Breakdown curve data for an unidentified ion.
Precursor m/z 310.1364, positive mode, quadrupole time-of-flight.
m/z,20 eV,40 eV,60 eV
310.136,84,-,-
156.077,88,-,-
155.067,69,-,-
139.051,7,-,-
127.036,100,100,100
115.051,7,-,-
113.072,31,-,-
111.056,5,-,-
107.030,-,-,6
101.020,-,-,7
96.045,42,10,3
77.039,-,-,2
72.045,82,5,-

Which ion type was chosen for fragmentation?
[M+H]+
For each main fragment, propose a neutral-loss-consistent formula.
156.077 C6H10N3O2+; 155.067 C9H9F2+; 127.036 C7H5F2+; 113.072 C5H9N2O+; 96.045 C5H6NO+
Which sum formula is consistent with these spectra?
C15H17F2N3O2
What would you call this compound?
1-[1-(2,5-difluorophenyl)propyl]-3-[(3-methyl-1,2-oxazol-5-yl)methyl]urea
Proposed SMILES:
CCC(NC(=O)NCc1cc(C)no1)c1cc(F)ccc1F
